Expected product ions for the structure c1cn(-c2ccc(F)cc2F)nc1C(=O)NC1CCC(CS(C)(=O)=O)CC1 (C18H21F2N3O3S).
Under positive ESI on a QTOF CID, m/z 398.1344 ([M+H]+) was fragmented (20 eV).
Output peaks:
>30%: 95.0860 [C7H11+] 207.0371 [C10H5F2N2O+] 224.0636 [C10H8F2N3O+] 398.1348 [C18H22F2N3O3S+] | 5-30%: 175.0794 [C8H15O2S+]
Ion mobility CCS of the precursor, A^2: 201.9
